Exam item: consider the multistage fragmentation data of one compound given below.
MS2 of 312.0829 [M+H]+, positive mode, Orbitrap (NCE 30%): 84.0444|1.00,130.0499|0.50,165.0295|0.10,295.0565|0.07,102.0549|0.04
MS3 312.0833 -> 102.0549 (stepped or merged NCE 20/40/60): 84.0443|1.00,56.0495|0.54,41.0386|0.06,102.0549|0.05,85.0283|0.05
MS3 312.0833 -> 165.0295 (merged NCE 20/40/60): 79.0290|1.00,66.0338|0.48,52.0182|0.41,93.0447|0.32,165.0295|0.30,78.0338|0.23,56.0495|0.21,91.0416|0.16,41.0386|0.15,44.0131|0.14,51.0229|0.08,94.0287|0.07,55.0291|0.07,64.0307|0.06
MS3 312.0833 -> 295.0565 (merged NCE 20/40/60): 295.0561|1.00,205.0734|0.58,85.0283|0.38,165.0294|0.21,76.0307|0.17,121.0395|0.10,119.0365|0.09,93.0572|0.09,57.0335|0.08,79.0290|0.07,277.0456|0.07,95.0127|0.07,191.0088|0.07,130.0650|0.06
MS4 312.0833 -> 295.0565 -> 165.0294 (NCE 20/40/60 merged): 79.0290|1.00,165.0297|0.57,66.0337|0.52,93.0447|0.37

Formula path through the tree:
C12H14N3O7+ -(C8H6N2O5)-> C4H8NO2+
C12H14N3O7+ -(C5H9NO4)-> C7H5N2O3+
C12H14N3O7+ -(H3N)-> C12H11N2O7+ -(C5H6O4)-> C7H5N2O3+
Question: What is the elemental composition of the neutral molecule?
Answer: C12H13N3O7
Question: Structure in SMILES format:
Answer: NC(CCC(=O)Nc1ccc([N+](=O)[O-])c(C(=O)O)c1)C(=O)O
